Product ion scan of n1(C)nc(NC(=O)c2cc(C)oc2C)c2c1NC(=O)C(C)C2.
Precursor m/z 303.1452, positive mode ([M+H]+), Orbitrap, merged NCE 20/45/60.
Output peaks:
43.0180[7] C2H3O+,
53.0387[5] C4H5+,
81.0336[14] C5H5O+,
123.0442[100] C7H7O2+,
181.1089[3] C8H13N4O+,
303.1452[80] C15H19N4O3+
